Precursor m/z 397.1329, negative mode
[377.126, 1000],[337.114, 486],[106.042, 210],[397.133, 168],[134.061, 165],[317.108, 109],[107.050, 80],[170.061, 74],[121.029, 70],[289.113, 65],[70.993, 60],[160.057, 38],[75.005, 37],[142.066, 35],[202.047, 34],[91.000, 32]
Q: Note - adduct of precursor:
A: [M-H]-
Q: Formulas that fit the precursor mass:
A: C14H21F3N4O6 (-2.9 ppm), C20H19F5N2O (-4.0 ppm), C16H18N10OS (+4.0 ppm), C20H27FO3S2 (+4.0 ppm); 72 CHNOPSFCl formulas within 5 ppm
Q: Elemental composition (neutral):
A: C20H19F5N2O
Q: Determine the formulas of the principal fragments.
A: 377.126 C20H17F4N2O-, 337.114 C20H15F2N2O-, 160.057 C10H7FN-, 142.066 C10H8N-, 134.061 C8H8NO-, 107.050 C7H7O-, 106.042 C7H6O-, 75.005 C3HF2-
Q: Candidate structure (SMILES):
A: Fc1ccc2c(CCNCc3cccc(OCC(F)(F)C(F)F)c3)c[nH]c2c1
Q: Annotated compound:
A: Idalopirdine
Q: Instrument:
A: Orbitrap ID-X, MSn scans merged into one pseudo-MS2
Q: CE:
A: NCE 20/30/40/60 merged
